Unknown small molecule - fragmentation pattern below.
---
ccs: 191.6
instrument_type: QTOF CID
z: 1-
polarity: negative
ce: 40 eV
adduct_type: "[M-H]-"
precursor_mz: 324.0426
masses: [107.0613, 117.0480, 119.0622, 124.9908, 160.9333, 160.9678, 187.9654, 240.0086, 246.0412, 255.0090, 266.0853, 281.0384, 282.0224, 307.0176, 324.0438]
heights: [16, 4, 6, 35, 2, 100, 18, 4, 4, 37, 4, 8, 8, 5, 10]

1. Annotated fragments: 307.0176 C13H9Cl2N4O-, 281.0384 C12H11Cl2N4-, 160.9678 C5H3Cl2N2-, 124.9908 C5H2ClN2-, 119.0622 C7H7N2-, 107.0613 C6H7N2-
2. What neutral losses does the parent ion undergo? H3N (ammonia) to 307.0176
3. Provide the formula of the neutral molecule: C13H13Cl2N5O
4. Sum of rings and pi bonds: 9
5. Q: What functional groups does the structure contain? phenol, aniline nitrogen, pyridine, pyrrolidine, pyrimidine, aryl chloride
6. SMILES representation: Nc1nc(O)cc(C2CCN(c3ncc(Cl)cc3Cl)C2)n1
